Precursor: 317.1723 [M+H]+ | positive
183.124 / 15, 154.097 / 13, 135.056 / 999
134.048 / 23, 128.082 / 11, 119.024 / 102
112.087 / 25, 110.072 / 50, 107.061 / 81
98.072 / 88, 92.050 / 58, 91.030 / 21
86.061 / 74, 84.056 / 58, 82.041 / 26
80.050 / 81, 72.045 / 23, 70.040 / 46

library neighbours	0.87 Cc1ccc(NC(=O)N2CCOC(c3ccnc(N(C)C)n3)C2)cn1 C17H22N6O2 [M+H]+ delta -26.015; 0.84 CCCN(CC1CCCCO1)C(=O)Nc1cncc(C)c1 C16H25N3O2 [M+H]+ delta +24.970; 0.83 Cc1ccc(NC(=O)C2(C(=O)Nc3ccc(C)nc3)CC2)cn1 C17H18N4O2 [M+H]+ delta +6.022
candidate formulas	C15H20N6O2 (+0.8 ppm), C10H20F4N6O (+4.9 ppm), C14H25ClN4O2 (-5.0 ppm), C9H22F2N6O4 (-6.4 ppm); 31 CHNOPSFCl formulas within 10 ppm
formula	C15H20N6O2
fragments	135.056 C7H7N2O+, 119.024 C6H3N2O+, 98.072 C4H8N3+
smiles	c1(C)cncc(NC(=O)N2CCOC(c3nncn3CC)C2)c1
instrument	Bruker timsTOF Pro 2
collision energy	60 eV
ccs	174.5
